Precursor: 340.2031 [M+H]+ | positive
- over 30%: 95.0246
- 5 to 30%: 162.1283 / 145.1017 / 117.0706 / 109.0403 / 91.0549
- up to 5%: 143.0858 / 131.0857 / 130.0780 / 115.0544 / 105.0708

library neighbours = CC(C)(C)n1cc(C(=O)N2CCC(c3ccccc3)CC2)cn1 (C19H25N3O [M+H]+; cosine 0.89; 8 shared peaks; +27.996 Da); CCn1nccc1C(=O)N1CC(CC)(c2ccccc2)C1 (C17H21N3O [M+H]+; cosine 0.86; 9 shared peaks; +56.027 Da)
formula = C20H25N3O2
fragments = 162.1283 C11H16N+; 145.1017 C11H13+; 131.0857 C10H11+; 117.0706 C9H9+; 109.0403 C5H5N2O+; 95.0246 C4H3N2O+; 91.0549 C7H7+
diagnostic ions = 91.0549 = benzyl/tropylium
smiles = O=C(c1ccnn1C1CCOCC1)N1CCC(Cc2ccccc2)C1
instrument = Bruker timsTOF Pro 2
collision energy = 60 eV
ccs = 183.7
